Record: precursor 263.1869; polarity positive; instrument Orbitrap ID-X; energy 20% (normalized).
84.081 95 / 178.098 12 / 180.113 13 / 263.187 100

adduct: [M+H]+
formula: C14H22N4O
precursor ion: C14H23N4O+
fragments: 180.113 C9H14N3O+, 178.098 C9H12N3O+, 84.081 C5H10N+
groups: amide, secondary amine, piperidine, pyrazole
smiles: CC1(CNC(=O)c2cnn(C3CCCNC3)c2)CC1
